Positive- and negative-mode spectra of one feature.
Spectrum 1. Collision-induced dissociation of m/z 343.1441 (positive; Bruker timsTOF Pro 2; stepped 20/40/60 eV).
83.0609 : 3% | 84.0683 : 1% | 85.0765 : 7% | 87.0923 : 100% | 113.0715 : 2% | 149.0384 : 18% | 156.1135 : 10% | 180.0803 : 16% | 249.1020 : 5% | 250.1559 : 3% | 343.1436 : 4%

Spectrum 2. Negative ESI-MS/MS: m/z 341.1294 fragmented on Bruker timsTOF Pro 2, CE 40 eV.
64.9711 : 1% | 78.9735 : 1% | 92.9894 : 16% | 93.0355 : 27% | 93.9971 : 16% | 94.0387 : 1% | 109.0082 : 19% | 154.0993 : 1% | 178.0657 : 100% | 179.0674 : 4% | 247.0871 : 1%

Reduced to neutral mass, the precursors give 342.1368 from 343.1441 as [M+H]+, 342.1367 from 341.1294 as [M-H]-.
- Which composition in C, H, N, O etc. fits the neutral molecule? C14H22N4O4S
- Which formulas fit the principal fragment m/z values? from the [M-H]- precursor, 178.0657 C5H12N3O2S-, 93.9971 CH4NO2S-, 93.0355 C6H5O-, 92.9894 CH3NO2S-
- Structure, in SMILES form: CNS(=O)(=O)N1CCN(C(=O)NCCOc2ccccc2)CC1
